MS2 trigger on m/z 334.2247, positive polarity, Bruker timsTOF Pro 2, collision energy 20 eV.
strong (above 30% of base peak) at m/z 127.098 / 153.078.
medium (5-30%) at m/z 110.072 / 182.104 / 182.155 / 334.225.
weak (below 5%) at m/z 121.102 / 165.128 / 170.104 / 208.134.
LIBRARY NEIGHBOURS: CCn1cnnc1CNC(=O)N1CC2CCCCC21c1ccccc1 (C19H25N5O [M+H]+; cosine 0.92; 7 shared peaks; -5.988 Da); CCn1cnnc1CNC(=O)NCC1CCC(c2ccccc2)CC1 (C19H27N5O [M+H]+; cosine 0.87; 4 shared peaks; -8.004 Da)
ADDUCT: [M+H]+
FORMULA: C17H27N5O2
FRAGMENTS: 182.155 C11H20NO+; 182.104 C7H12N5O+; 153.078 C6H9N4O+; 127.098 C5H11N4+; 110.072 C5H8N3+
SMILES: CCc1nc(CNC(=O)N2CC3(CCC3)C2C2CCOCC2)n[nH]1
NAME: N-[(5-ethyl-1H-1,2,4-triazol-3-yl)methyl]-1-(oxan-4-yl)-2-azaspiro[3.3]heptane-2-carboxamide
